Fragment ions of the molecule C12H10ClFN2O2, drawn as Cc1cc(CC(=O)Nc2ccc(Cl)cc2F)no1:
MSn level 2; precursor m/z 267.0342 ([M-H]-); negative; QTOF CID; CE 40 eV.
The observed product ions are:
+ (up to 5%)	150.0120 [C8H5ClN-]
++ (5 to 30%)	69.0356; 122.0251 [C6H4NO2-]; 183.9957
+++ (over 30%)	82.0293 [C4H4NO-]; 94.0306; 191.0032
CCS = 158.6
